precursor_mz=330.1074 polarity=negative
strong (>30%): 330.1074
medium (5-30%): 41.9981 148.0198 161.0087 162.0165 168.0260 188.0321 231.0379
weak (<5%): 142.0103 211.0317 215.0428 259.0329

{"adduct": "[M-H]-", "formula": "C14H16F3N3O3", "fragments": "41.9981 CNO-", "groups": "amide; pyridine; pyrrolidine; trifluoromethyl", "smiles": "O=c1[nH]cc(C(=O)NC(C)C(=O)N2CCCC2)cc1C(F)(F)F", "instrument": "Orbitrap ID-X", "collision_energy": "NCE 20/45/60 merged"}
